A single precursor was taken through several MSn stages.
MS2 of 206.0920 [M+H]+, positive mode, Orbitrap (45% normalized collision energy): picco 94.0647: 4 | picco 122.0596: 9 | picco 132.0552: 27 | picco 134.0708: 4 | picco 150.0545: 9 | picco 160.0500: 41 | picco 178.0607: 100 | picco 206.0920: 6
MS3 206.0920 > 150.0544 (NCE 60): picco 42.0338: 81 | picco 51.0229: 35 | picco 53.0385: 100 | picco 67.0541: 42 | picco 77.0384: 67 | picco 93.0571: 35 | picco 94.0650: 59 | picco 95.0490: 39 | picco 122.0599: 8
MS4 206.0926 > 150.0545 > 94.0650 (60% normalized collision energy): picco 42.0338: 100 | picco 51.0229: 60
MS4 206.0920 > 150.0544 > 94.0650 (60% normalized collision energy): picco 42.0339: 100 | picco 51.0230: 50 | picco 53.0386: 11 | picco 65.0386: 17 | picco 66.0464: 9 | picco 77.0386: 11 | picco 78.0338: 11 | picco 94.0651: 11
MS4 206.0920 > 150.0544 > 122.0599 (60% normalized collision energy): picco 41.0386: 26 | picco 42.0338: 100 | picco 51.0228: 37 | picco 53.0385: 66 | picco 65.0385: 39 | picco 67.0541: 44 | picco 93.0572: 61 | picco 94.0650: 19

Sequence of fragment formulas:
C10H12N3O2+ -(C2H4N2)-> C8H8NO2+ -(C2O2)-> C6H8N+
C10H12N3O2+ -(C2H4N2)-> C8H8NO2+ -(C2O2)-> C6H8N+
C10H12N3O2+ -(C2H4N2)-> C8H8NO2+ -(CO)-> C7H8NO+
Q: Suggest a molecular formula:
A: C10H11N3O2
Q: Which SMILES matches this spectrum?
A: CCn1ncc2cc(C(=O)O)c(C)nc21
